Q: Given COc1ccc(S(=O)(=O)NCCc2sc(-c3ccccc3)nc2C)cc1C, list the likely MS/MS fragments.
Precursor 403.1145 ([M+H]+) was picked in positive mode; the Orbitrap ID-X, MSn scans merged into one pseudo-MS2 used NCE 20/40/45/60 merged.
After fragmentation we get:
Big peaks, 30-100%:
189.0606 91.0541 137.0596 188.0528 202.0683 65.0385
Mid-size peaks, 5-30%:
66.0463 70.9949
